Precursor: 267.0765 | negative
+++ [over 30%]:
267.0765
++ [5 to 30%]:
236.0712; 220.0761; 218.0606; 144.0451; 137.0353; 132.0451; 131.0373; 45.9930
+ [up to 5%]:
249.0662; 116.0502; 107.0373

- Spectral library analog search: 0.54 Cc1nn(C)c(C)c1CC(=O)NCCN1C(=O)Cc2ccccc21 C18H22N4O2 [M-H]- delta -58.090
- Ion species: [M-H]-
- Which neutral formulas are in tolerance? C12H16ClF3O (-1.5 ppm), C15H12N2O3 (-3.8 ppm), C7H14ClFN6O2 (-4.9 ppm); 15 CHNOPSFCl formulas within 5 ppm
- Which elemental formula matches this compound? C15H12N2O3
- Can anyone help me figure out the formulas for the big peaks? 236.0712 C15H10NO2-, 144.0451 C9H6NO-, 137.0353 C6H5N2O2-, 132.0451 C8H6NO-, 45.9930 NO2-
- Structure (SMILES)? O=C(C=CNc1cccc([N+](=O)[O-])c1)c1ccccc1
- Instrument: Orbitrap ID-X
- Which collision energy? merged NCE 20/45/60
